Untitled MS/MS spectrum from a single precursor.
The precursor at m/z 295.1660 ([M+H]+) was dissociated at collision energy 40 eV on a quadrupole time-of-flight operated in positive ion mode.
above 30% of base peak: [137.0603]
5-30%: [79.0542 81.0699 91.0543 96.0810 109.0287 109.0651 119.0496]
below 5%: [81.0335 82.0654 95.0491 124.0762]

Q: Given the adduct [M+H]+, what is the neutral mass? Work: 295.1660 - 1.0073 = 294.1587 Da.
For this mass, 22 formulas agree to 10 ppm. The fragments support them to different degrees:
C15H22N2O4 +2.6 ppm, 98%
C13H19FN6O -5.8 ppm, 37%
C8H19FN8O3 +7.8 ppm, 28%
Formula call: C15H22N2O4 | +2.6 ppm | RDBE 6
Fragment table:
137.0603 C8H9O2+, loss of C7H14N2O2
119.0496 C8H7O+, loss of C7H16N2O3
109.0651 C7H9O+, loss of C8H14N2O3
109.0287 C6H5O2+, loss of C9H18N2O2
96.0810 C6H10N+, loss of C9H13NO4
91.0543 C7H7+, loss of C8H16N2O4
81.0699 C6H9+, loss of C9H14N2O4
81.0335 C5H5O+, loss of C10H18N2O3
79.0542 C6H7+, loss of C9H16N2O4
Everything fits CCCc1occc1C(=O)N1CCCC(O)(CC(N)=O)C1, a C15H22N2O4 molecule.
